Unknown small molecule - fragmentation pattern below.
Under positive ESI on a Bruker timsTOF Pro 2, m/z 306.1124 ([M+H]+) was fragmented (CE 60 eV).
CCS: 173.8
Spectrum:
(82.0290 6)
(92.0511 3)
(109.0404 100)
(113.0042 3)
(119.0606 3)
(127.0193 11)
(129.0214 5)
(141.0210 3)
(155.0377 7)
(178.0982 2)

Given [M+H]+, one obtains M = 306.1124 - 1.0073 = 305.1051 Da.
Of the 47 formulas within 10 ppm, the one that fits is C14H16ClN5O (+2.6 ppm, RDBE 9).
Breaking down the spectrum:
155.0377 C7H8ClN2+, loss of C7H9N3O
141.0210 C6H6ClN2+, loss of C8H11N3O
129.0214 C5H6ClN2+, loss of C9H11N3O
109.0404 C5H5N2O+, loss of C9H12ClN3
82.0290 C4H4NO+, loss of C10H13ClN4
Annotation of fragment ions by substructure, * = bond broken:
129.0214 *N(*)c1ccncc1Cl
109.0404 *C(=O)c1cn[nH]c1C
The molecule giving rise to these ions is n1cc(C(=O)N2CCN(c3ccncc3Cl)CC2)c(C)[nH]1 (C14H16ClN5O).
